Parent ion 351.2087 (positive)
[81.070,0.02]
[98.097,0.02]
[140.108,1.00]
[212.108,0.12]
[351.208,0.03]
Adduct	[M+H]+
Candidate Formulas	C16H28F2N2O4 (-0.8 ppm), C19H27FN2O3 (+2.4 ppm), C16H28F6O (-8.6 ppm), C17H35O3PS (-8.6 ppm); 34 CHNOPSFCl formulas within 10 ppm
Formula	C19H27FN2O3
Precursor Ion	C19H28FN2O3+
Smiles	CC(=O)NC1CCC(Nc2cc(F)ccc2OCC2CCCO2)CC1
Instrument	Bruker timsTOF Pro 2
Collision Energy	20 eV
Ccs	189.4
